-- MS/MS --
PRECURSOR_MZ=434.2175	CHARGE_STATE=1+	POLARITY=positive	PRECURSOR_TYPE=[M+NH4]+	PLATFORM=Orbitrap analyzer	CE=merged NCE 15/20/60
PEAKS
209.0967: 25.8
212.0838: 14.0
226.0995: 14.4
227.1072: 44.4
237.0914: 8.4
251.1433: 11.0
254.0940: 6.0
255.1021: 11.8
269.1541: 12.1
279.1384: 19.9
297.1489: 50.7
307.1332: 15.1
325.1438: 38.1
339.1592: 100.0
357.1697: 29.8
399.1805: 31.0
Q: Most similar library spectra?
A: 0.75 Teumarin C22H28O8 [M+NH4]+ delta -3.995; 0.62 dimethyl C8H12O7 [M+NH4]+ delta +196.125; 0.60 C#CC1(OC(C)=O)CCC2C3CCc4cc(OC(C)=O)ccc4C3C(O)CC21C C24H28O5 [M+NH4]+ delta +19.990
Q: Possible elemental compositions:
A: C23H28O7 (+0.4 ppm), C20H29FO8 (-2.3 ppm), C12H21F5N10O (+4.0 ppm), C16H25FN6O6 (+4.1 ppm); 67 CHNOPSFCl formulas within 5 ppm
Q: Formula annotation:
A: C23H28O7
Q: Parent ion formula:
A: C23H32NO7+
Q: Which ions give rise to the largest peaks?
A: 339.1592 C21H23O4+, 297.1489 C19H21O3+, 227.1072 C15H15O2+
Q: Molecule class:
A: Lipids and lipid-like molecules > Steroids and steroid derivatives
Q: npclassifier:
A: Terpenoids > Diterpenoids
Q: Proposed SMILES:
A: COC(=O)C1(C)C(=O)C=CC2(C)c3c(O)cc(C(C)C)cc3C(O)C(OC(C)=O)C12
